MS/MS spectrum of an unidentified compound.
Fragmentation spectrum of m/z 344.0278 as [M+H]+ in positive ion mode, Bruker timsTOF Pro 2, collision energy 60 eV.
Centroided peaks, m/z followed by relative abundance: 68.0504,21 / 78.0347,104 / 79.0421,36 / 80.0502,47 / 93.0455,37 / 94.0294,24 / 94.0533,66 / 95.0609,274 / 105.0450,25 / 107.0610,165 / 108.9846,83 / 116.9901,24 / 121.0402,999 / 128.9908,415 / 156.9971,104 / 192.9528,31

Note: [M+H]+ assumed; M = 344.0278 - 1.0073 = 343.0205 Da.
formula_candidates=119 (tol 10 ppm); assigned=C13H11ClFN3O3S; error=+3.4 ppm; rdbe=9
Subformula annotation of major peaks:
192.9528 C6H3ClFO2S+, loss of C7H9N3O
128.9908 C6H3ClF+, loss of C7H9N3O3S
95.0609 C5H7N2+, loss of C8H5ClFNO3S
79.0421 C5H5N+, loss of C8H7ClFN2O3S
With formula C13H11ClFN3O3S, the structure that explains the spectrum is O=C(CNS(=O)(=O)c1cc(Cl)ccc1F)Nc1cccnc1.
